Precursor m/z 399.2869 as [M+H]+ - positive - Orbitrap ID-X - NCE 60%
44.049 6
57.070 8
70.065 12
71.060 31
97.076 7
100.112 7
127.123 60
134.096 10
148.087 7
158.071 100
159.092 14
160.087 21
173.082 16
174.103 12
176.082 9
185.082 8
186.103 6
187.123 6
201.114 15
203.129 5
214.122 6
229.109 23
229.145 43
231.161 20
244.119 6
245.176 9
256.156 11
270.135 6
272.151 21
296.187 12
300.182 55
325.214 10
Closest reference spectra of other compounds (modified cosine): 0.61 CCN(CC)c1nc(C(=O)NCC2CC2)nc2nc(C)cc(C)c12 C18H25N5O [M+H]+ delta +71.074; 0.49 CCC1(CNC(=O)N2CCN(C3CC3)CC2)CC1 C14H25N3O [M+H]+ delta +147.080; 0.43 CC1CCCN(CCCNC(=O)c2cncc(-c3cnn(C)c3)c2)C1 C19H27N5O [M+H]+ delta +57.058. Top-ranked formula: C22H34N6O. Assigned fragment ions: 300.182 C16H22N5O+, 272.151 C14H18N5O+, 231.161 C13H19N4+, 229.145 C13H17N4+, 229.109 C12H13N4O+, 160.087 C9H10N3+, 158.071 C9H8N3+, 127.123 C7H15N2+. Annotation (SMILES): CCN(CC)c1nc(C(=O)N2CCN(CC(C)C)CC2)nc2nc(C)cc(C)c12. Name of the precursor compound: N,N-DIETHYL-5,7-DIMETHYL-2-[4-(2-METHYLPROPYL)PIPERAZINE-1-CARBONYL]PYRIDO[2,3-D]PYRIMIDIN-4-AMINE.
